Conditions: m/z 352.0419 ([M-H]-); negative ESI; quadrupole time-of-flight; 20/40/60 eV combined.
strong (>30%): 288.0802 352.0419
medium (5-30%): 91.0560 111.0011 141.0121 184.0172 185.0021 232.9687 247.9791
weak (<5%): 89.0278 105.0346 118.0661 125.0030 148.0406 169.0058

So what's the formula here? C16H16ClNO4S
Give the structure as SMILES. C(=O)(OC)c1ccc(S(=O)(=O)NCCc2ccccc2)cc1Cl
